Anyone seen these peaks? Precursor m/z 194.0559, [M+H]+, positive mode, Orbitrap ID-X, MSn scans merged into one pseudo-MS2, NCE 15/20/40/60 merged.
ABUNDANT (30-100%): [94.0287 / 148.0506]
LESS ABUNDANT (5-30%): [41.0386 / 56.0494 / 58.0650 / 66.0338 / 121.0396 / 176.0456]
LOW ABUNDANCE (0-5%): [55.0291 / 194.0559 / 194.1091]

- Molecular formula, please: C8H7N3O3
- What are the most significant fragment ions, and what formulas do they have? 176.0456 C8H6N3O2+; 148.0506 C7H6N3O+
- Observed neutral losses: H2O (water) to 176.0456; CH2O2 (formic acid (or H2O + CO)) to 148.0506
- What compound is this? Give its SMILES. n1(CC(=O)O)ncn2cccc2c1=O
